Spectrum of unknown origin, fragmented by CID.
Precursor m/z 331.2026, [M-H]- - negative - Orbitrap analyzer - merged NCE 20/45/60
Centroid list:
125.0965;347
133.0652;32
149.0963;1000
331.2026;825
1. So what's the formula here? C19H28N2O3
2. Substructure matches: amide, benzene ring
3. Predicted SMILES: c1(C(C)(C)C)ccc(OCC(=O)NNC(=O)C2CCCCC2)cc1
4. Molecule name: N'-[2-(4-tert-butylphenoxy)acetyl]cyclohexanecarbohydrazide
